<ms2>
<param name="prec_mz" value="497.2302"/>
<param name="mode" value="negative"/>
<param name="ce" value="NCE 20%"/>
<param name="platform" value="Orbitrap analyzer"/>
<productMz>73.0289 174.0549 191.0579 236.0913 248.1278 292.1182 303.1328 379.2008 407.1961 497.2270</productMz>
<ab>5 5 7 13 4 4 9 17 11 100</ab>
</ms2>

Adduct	[M-H]-
Candidate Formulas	C27H34N2O7 (+1.8 ppm), C19H35F5N2O7 (+2.1 ppm), C21H41ClFN4O2PS (+2.9 ppm); 117 CHNOPSFCl formulas within 5 ppm
Formula	C27H34N2O7
Precursor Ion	C27H33N2O7-
Rdbe	12
Class	Organic acids and derivatives > Carboxylic acids and derivatives > Amino acids, peptides, and analogues
Smiles	c1c2c(cc(OC)c1OC)CC(C(=O)O)N(C(=O)C(C)NC(CCc1ccccc1)C(=O)OCC)C2
Name	Moexipril
